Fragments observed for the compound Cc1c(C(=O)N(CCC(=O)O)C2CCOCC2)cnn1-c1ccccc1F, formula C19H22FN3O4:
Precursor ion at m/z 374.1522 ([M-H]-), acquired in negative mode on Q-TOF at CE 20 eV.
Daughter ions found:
strong (>30%): 302.1294 [C19H16N3O-]
medium (5-30%): 175.0682 [C10H8FN2-] 303.1386 374.1547 [C19H21FN3O4-]
weak (<5%): 155.0589 [C7H9NO3-]
Ion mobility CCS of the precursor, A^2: 199.0
